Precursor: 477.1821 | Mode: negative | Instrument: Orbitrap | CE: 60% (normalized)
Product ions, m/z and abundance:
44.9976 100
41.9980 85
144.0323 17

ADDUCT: [M+HCOO]-
FORMULA: C21H28N4O4S
FRAGMENTS: 41.9980 CNO-
SMILES: O=C(NC1CCCCCC1)c1nnc(-c2ccc(S(=O)(=O)N3CCCCC3)cc2)o1
NAME: N-CYCLOHEPTYL-5-[4-(PIPERIDINE-1-SULFONYL)PHENYL]-1,3,4-OXADIAZOLE-2-CARBOXAMIDE
